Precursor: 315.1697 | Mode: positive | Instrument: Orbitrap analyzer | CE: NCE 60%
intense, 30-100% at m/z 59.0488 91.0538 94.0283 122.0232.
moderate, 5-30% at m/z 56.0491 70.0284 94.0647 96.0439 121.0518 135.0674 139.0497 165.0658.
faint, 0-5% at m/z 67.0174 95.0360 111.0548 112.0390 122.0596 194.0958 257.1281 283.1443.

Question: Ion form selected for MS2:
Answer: [M+H]+
Question: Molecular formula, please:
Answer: C18H22N2O3
Question: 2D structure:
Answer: COCCOc1cc(C(=O)NCCCc2ccccc2)ccn1
